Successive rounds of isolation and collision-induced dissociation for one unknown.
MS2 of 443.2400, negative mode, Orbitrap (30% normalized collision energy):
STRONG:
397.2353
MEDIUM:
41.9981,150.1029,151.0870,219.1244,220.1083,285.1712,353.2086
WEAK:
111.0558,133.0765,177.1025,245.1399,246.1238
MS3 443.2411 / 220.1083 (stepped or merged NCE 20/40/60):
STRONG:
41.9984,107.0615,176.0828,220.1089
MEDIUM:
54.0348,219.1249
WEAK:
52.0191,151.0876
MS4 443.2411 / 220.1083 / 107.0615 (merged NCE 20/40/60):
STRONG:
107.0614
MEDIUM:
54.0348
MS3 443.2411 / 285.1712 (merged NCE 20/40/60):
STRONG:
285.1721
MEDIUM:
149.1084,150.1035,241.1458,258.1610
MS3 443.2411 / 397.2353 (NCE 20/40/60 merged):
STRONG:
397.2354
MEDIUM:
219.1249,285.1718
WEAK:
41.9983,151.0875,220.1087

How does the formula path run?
C22H31N6O4-, minus C11H17N3O2 gives C11H14N3O2-, minus C5H7NO2 gives C6H7N2-
C22H31N6O4-, minus CH2O2 gives C21H29N6O2-
{"adduct": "[M+HCOO]-", "formula": "C21H30N6O2", "smiles": "Cc1cc(N2CCN(C(=O)c3n[nH]c4c3CC(C)OC4C)CC2)nc(C(C)C)n1"}
